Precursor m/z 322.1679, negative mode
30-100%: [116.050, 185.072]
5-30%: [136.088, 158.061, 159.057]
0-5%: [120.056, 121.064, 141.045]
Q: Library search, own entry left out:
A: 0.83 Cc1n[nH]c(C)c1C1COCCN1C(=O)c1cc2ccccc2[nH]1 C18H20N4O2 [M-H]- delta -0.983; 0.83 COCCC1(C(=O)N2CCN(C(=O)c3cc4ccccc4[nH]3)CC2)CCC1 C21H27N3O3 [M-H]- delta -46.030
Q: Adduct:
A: [M-H]-
Q: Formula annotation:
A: C18H21N5O
Q: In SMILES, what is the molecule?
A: CC(C)c1nnc2n1CCN(C(=O)c1cccc3cc[nH]c13)C2C
Q: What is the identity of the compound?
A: 7-[8-methyl-3-(propan-2-yl)-5H,6H,7H,8H-[1,2,4]triazolo[4,3-a]pyrazine-7-carbonyl]-1H-indole
Q: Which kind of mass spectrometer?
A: Bruker timsTOF Pro 2
Q: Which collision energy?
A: 40 eV
Q: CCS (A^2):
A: 180.3
